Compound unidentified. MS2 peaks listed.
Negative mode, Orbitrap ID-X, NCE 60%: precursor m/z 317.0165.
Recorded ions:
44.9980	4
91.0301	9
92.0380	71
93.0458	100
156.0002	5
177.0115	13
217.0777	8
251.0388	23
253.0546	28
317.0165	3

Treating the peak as [M-H]- leaves a neutral of 317.0165 + 1.0073 = 318.0238 Da.
5 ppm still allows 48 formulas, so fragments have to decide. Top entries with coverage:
C10H8F2N4O4S +1.1 ppm, 92%
C7H9F3N4O5S -2.5 ppm, 77%
C15H11ClN2O2S +2.5 ppm, 100%
C14H11N2O3PS +3.1 ppm, 97%
Looks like C15H11ClN2O2S is the answer: fragments fit, +2.5 ppm, RDBE 11.
Sub-formulas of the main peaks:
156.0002 C5H4N2O2S-, loss of C10H6Cl
93.0458 C5H5N2-, loss of C10H5ClO2S
92.0380 C5H4N2-, loss of C10H6ClO2S
91.0301 C5H3N2-, loss of C10H7ClO2S
Possible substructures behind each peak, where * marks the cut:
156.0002 *S(=O)(=O)Nc1cccnc1
93.0458 *Nc1cccnc1
92.0380 *Nc1cccnc1
91.0301 *Nc1cccnc1
It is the C15H11ClN2O2S compound drawn as O=S(=O)(Nc1cccnc1)c1ccc(Cl)c2ccccc12.
